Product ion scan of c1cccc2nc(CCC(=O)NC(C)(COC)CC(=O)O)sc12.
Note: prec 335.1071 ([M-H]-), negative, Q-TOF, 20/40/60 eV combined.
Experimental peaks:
large [30-100%]	124.023 / 134.007 [C7H4NS-] / 146.082 [C6H12NO3-] / 205.044 [C10H9N2OS-] / 335.107 [C16H19N2O4S-]
medium [5-30%]	97.030 [C5H5O2-]
small [0-5%]	123.014 / 160.023 [C9H6NS-] / 259.091 [C14H15N2OS-]
CCS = 186.6
